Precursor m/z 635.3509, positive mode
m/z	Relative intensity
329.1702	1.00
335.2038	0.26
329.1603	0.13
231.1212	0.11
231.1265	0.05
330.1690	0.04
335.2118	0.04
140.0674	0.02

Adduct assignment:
[2M+Na]+
Formula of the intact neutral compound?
C14H22N6O2
Ring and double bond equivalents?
7
Putative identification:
1-[(1-ethyl-1H-1,2,4-triazol-5-yl)methyl]-3-[(3-methyl-1,2,4-oxadiazol-5-yl)methyl]piperidin-3-ol
Identify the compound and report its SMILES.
CCn1ncnc1CN1CCCC(O)(Cc2nc(C)no2)C1
MS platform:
Bruker timsTOF Pro 2
Energy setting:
stepped 20/40/60 eV
Collision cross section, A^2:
237.9
